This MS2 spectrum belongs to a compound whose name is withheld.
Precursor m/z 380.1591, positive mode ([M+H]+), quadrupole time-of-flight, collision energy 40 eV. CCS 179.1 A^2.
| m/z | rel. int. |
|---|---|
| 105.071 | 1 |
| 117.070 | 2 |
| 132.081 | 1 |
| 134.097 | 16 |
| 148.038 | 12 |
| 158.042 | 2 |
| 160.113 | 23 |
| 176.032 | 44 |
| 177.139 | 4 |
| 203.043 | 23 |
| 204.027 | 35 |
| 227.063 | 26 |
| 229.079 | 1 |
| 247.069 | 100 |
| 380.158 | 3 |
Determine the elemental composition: C19H20F3N3O2. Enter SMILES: O=C(Cn1cc(C(F)(F)F)ccc1=O)NCCN1CCc2ccccc2C1.
